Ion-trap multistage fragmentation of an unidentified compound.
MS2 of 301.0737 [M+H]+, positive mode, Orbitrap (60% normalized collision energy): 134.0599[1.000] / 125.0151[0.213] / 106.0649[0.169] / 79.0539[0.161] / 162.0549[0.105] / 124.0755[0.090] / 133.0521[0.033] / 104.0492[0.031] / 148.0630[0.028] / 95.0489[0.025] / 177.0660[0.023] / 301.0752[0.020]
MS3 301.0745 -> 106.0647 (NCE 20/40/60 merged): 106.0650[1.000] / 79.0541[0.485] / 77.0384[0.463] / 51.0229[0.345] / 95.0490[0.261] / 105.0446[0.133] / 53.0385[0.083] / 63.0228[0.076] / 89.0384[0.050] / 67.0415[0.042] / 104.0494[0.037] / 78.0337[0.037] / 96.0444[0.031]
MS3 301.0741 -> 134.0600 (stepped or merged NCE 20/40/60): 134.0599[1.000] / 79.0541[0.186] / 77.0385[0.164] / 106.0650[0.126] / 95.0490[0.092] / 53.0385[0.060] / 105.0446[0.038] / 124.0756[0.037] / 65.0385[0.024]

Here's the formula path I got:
C16H14ClN2O2+ -(C9H6ClNO2)-> C7H8N+
C16H14ClN2O2+ -(C8H6ClNO)-> C8H8NO+
Formula	C16H13ClN2O2
Smiles	Cc1ccc2oc(C(=O)NCc3ccc(Cl)cc3)cc2n1
